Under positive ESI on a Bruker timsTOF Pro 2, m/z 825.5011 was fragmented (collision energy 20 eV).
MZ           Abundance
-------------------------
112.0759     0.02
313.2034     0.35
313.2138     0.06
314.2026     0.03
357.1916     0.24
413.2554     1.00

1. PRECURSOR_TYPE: [2M+H]+
2. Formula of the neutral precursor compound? C23H32N4O3
3. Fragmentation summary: 413.2554 C23H33N4O3+, 357.1916 C19H25N4O3+, 313.2034 C18H25N4O+
4. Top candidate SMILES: CC(C)(C)OC(=O)N1CCC(C(=O)N2CCC(c3c[nH]c4ncccc34)CC2)CC1
